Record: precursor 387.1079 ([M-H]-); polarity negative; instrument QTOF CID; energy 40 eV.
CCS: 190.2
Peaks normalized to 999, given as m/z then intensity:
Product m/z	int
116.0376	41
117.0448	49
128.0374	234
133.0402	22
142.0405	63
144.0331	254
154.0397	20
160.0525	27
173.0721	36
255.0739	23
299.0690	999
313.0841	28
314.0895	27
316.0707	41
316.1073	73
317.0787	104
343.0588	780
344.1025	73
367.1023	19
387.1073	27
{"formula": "C19H15F3N4O2", "smiles": "O=C1NCCN(C(=O)c2c[nH]c3ncccc23)C1c1ccc(C(F)(F)F)cc1"}
